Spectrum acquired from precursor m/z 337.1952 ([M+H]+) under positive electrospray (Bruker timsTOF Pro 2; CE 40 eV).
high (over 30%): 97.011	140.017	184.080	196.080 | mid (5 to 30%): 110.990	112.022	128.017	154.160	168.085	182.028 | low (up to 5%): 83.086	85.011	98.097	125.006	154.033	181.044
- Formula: C18H28N2O2S
- Substructure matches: amide; thiophene
- Propose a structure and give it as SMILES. c1cc(C(=O)N(CC(C)C)C2CCCCC2)sc1CNC(C)=O
